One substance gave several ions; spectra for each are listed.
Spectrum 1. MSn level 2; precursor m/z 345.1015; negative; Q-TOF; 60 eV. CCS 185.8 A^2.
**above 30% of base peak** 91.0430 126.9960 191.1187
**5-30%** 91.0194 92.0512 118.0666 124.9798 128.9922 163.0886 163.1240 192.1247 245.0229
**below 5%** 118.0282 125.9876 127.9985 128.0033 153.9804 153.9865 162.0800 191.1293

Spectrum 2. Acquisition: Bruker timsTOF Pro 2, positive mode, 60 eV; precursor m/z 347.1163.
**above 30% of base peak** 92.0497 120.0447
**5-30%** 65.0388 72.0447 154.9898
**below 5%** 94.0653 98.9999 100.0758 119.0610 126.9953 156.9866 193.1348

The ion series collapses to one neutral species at 346.1088 from 345.1015 as [M-H]-, 346.1090 from 347.1163 as [M+H]+.
1. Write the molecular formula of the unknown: C18H19ClN2O3
2. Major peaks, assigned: from the [M-H]- precursor, 191.1187 C11H15N2O-; 126.9960 C6H4ClO-; 92.0512 C6H6N-; 91.0430 C6H5N-; 91.0194 C6H3O-
3. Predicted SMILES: CCN(CC)C(=O)c1cccc(NC(=O)c2cc(Cl)ccc2O)c1
